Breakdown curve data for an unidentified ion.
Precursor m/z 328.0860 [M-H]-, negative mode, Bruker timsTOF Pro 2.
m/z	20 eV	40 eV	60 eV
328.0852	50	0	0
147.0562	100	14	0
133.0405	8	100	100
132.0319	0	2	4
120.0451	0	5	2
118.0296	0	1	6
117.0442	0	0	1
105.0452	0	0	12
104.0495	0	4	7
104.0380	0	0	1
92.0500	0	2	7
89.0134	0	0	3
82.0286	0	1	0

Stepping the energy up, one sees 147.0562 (C8H7N2O-) lose its lead to 133.0405 (C7H5N2O-).
fragments	147.0562 C8H7N2O-, 133.0405 C7H5N2O-, 105.0452 C6H5N2-
formula	C17H16ClN3O2
smiles	c1c(C)cc(C)c(NC(=O)Cn2ccc(C)c(C#N)c2=O)c1Cl
